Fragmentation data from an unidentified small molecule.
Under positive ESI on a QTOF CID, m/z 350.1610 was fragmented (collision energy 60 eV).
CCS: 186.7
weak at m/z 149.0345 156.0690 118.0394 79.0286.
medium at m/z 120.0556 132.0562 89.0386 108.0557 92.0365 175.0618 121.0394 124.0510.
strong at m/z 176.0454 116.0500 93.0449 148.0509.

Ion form [M+H]+; neutral M computed as 350.1610 - 1.0073 = 349.1537.
Formula: C19H19N5O2, -0.4 ppm, RDBE 13 (one of 49 candidates at 10 ppm).
Top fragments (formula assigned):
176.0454 C8H6N3O2+, loss of C11H14N2
148.0509 C7H6N3O+, loss of C12H14N2O
132.0562 C7H6N3+, loss of C12H14N2O2
120.0556 C6H6N3+, loss of C13H14N2O2
116.0500 C8H6N+, loss of C11H14N4O2
108.0557 C5H6N3+, loss of C14H14N2O2
89.0386 C7H5+, loss of C12H15N5O2
Compound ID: N-[(4-cyanophenyl)methyl]-4-hydroxy-1-methyl-N-(propan-2-yl)-1H-pyrazolo[3,4-b]pyridine-5-carboxamide; molecular formula C19H19N5O2; SMILES CC(C)N(Cc1ccc(C#N)cc1)C(=O)c1cnc2c(cnn2C)c1O
